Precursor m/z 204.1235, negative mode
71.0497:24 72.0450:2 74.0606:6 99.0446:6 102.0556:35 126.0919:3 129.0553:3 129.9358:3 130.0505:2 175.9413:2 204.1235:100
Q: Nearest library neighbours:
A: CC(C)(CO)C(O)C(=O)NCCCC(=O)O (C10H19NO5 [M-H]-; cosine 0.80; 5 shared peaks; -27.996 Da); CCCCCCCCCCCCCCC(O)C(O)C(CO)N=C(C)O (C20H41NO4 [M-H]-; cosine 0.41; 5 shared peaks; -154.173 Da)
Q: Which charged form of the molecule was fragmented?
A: [M-H]-
Q: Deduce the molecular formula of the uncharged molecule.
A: C9H19NO4
Q: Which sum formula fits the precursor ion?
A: C9H18NO4-
Q: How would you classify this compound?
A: Lipids and lipid-like molecules > Fatty Acyls > Fatty amides
Q: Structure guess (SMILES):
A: OCCCNC(=O)C(O)C(C)(C)CO
Q: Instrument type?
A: Orbitrap ID-X
Q: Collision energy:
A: NCE 20%
